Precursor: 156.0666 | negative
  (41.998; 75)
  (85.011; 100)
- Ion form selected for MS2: [M-H]-
- Provide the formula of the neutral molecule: C7H11NO3
- Product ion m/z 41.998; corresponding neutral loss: C6H10O2
- Which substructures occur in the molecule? carboxylic acid, amide
- Which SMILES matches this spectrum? CC1CC1C(=O)NCC(=O)O
- Instrument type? Orbitrap ID-X
- Which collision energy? 60% (normalized)
